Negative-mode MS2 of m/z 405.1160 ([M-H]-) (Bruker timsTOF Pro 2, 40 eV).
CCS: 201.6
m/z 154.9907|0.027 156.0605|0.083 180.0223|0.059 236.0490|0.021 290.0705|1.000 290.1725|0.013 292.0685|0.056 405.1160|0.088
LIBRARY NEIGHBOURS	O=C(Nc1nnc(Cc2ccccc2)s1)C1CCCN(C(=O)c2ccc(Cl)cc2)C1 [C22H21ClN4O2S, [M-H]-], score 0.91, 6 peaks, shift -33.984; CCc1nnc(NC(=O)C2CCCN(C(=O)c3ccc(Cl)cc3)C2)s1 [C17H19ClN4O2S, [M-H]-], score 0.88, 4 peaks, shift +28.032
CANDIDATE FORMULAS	C19H23ClN4O2S (+0.6 ppm), C19H25F3O2S2 (-3.8 ppm), C14H20F6N4OS (-7.2 ppm), C22H19ClN4O2 (+8.9 ppm); 183 CHNOPSFCl formulas within 10 ppm
FORMULA	C19H23ClN4O2S
PRECURSOR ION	C19H22ClN4O2S-
SMILES	CC(C)Cc1nnc(NC(=O)C2CCCN(C(=O)c3ccc(Cl)cc3)C2)s1
